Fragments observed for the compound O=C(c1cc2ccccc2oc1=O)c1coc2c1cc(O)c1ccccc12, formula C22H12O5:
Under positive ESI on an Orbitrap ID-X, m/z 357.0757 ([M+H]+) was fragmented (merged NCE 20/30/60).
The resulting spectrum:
+++ [> 30 %] | 191.034
++ [5–30 %] | 89.038; 145.028 [C9H5O2+]; 173.023 [C10H5O3+]
+ [≤ 5 %] | 91.054; 119.049 [C8H7O+]
